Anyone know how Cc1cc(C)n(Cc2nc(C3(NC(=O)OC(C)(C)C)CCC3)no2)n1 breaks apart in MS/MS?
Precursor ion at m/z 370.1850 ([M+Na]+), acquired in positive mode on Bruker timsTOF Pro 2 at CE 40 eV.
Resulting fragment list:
70.0648:360 114.0538:53 160.0730:30 201.0743:999 270.1314:76 314.1196:213 314.1272:280 314.1344:77
Ion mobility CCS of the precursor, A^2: 187.4
